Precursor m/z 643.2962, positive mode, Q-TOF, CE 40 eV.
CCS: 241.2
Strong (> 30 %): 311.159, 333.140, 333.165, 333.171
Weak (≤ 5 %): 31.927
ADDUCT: [2M+Na]+
FORMULA: C16H18N6O
PRECURSOR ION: C32H36N12NaO2+
